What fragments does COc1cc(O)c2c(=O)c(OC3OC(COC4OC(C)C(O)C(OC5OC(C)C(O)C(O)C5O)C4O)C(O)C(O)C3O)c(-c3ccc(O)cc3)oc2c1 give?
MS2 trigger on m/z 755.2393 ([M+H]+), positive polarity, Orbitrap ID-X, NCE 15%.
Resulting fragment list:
strong (>30%): 301.071
medium (5-30%): 463.124
weak (<5%): 85.028 129.054 147.065 163.060
